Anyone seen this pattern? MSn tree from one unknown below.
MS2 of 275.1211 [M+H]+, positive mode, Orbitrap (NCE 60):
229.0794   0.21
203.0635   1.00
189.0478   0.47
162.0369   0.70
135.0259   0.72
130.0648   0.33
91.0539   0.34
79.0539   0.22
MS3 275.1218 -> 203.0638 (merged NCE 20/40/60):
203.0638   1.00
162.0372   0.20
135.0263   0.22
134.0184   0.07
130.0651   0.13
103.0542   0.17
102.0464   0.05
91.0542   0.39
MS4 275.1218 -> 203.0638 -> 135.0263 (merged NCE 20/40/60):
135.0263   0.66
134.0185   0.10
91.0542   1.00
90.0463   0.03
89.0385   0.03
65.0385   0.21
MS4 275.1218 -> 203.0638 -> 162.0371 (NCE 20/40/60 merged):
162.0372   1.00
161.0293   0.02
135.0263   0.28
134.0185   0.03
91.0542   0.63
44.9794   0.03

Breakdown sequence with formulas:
C15H19N2OS+ -(C4H8O)-> C11H11N2S+ -(C2H3N)-> C9H8NS+
FORMULA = C15H18N2OS
SMILES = c1(N2CCCC(O)CC2)ncc(-c2ccccc2)s1
